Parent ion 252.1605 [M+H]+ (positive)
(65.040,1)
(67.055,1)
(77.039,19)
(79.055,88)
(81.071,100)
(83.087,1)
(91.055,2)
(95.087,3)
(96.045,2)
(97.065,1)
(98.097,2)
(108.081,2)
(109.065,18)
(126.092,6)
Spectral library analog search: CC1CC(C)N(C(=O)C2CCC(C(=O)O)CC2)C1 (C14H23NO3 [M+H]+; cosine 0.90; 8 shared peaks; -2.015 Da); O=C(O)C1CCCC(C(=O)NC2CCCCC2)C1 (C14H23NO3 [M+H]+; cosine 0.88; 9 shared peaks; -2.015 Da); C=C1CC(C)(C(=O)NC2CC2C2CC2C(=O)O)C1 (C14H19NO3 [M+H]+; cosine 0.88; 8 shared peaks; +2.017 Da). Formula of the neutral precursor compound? C14H21NO3. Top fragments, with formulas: 81.071 C6H9+; 79.055 C6H7+; 77.039 C6H5+. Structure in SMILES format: C(CNC(=O)C1CC2(CC2)C1)(CC1CC1)C(=O)O. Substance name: 2-(cyclopropylmethyl)-3-({spiro[2.3]hexan-5-yl}formamido)propanoic acid. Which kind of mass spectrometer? Bruker timsTOF Pro 2. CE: 40 eV.
